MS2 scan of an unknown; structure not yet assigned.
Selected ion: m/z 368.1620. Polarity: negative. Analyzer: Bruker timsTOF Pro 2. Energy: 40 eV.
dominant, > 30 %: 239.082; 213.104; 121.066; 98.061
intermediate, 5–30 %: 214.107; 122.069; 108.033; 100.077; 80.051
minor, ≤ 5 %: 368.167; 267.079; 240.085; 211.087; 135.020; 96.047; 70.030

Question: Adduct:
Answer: [M-H]-
Question: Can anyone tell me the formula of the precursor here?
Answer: C20H22N3O4-
Question: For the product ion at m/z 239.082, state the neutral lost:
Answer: C6H11NO2
Question: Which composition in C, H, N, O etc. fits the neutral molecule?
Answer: C20H23N3O4
Question: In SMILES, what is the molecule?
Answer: c1ccc(NC(=O)C(=O)N2CCCC(O)C2)c(Oc2cccc(C)c2C)n1
Question: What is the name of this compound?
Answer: N-[2-(2,3-dimethylphenoxy)pyridin-3-yl]-2-(3-hydroxypiperidin-1-yl)-2-oxoacetamide
